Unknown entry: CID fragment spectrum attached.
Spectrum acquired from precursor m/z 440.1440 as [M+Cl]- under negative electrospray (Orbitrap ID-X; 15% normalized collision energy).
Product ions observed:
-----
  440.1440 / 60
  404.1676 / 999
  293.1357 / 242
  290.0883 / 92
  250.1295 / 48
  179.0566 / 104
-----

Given [M+Cl]-, one obtains M = 440.1440 - 34.9694 = 405.1746 Da.
Mass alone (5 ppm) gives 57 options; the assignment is C17H23N7O5, error -3.6 ppm, RDBE 10.
Fragments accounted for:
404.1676 C17H22N7O5-, loss of hydrogen chloride (ClH)
293.1357 C12H17N6O3-, loss of C5H6ClNO2
290.0883 C12H12N5O4-, loss of C5H11ClN2O
179.0566 C7H7N4O2-, loss of C10H16ClN3O3
Bond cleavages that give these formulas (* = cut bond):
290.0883 *C(=O)C(Cc1cnc[nH]1)NC(=O)C1CC(=O)N(C)C(=O)N1
State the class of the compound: Amino acids, peptides, and analogues
Record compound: Taltirelin [C17H23N7O5] CN1C(=O)CC(C(=O)NC(Cc2cnc[nH]2)C(=O)N2CCCC2C(N)=O)NC1=O
